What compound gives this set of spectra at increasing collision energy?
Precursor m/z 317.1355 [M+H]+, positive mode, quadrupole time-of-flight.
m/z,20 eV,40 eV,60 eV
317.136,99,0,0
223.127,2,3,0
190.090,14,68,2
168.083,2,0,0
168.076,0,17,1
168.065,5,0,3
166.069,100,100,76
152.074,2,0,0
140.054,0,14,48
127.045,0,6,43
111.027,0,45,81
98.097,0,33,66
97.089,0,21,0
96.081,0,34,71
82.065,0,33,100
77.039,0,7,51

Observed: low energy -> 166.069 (C9H12NS+) base peak; high energy -> 82.065 (C5H8N+) base peak.
Q: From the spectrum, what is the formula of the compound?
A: C14H24N2O2S2
Q: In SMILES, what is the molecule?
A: c12nc(CC)sc1C(N(C)CCS(=O)(=O)CC)CCC2
